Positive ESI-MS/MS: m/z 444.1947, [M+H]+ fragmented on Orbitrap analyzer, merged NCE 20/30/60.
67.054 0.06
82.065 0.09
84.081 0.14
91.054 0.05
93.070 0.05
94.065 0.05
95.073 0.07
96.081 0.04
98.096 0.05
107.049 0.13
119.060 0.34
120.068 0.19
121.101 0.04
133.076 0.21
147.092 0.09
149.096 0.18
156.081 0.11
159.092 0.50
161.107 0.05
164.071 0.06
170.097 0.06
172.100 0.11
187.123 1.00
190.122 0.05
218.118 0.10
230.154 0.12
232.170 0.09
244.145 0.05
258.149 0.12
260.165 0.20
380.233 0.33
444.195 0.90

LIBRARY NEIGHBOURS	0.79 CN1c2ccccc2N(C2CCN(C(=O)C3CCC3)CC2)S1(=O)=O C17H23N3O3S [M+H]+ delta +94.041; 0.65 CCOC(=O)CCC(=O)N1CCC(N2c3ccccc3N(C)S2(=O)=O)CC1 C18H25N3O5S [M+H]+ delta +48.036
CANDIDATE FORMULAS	C23H29N3O4S (-1.0 ppm), C17H30N7O3PS (+1.3 ppm), C14H28F2N7O5P (+3.8 ppm); 83 CHNOPSFCl formulas within 5 ppm
FORMULA	C23H29N3O4S
FRAGMENTS	380.233 C23H30N3O2+, 260.165 C16H22NO2+, 187.123 C12H15N2+, 159.092 C10H11N2+, 149.096 C10H13O+, 133.076 C8H9N2+, 120.068 C7H8N2+, 119.060 C7H7N2+
GROUPS	amide; aniline nitrogen; sulfonamide; benzene ring; piperidine
SMILES	O=S1(=O)N(C)c2ccccc2N1C1CCN(C(=O)COc2ccc(C(C)C)cc2)CC1
